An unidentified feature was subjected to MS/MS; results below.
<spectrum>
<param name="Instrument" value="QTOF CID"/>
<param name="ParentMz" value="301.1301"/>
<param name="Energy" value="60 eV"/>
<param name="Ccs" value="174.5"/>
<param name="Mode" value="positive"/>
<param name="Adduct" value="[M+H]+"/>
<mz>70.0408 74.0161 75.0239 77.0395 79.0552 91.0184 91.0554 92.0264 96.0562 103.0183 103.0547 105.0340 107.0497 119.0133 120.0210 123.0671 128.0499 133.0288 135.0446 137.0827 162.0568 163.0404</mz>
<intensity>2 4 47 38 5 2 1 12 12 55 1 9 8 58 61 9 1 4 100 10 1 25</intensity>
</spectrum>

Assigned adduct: [M+H]+. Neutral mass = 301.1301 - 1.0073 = 300.1228 Da.
Got 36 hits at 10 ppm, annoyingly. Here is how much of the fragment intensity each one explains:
C12H17FN4O4 -1.9 ppm, 100%
C15H16N4O3 +1.9 ppm, 100%
C13H21N2O4P -3.6 ppm, 100%
C9H17N8O2P +5.4 ppm, 100%
C12H20N4O3S -9.3 ppm, 100%
Fragment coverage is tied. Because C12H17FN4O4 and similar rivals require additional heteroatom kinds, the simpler C15H16N4O3 is chosen (+1.9 ppm; RDBE 10).
Consistent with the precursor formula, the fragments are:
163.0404 C9H7O3+, loss of C6H10N4
135.0446 C8H7O2+, loss of C7H10N4O
120.0210 C5H2N3O+, loss of C10H15NO2
119.0133 C7H3O2+, loss of C8H14N4O
103.0183 C7H3O+, loss of C8H14N4O2
77.0395 C6H5+, loss of C9H12N4O3; phenyl
75.0239 C6H3+, loss of C9H14N4O3
Here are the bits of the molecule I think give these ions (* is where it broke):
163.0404 *C(=O)c1cccc(C(=O)OC)c1
135.0446 *c1cccc(C(=O)OC)c1
119.0133 *OC(=O)c1cccc(*)c1
77.0395 *c1cccc(*)c1
What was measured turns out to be COC(=O)c1cccc(C(=O)N2CCn3cnnc3C2C)c1, i.e. C15H16N4O3.
